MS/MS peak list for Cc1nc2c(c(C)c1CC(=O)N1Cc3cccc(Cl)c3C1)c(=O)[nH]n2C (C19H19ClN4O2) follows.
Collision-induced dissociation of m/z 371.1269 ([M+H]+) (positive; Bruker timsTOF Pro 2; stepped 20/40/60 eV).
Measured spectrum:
371.128: 100
190.098: 39
192.114: 13
218.093: 12
175.075: 11
176.082: 10
177.089: 9
120.081: 4
353.117: 3
220.108: 3
203.069: 2
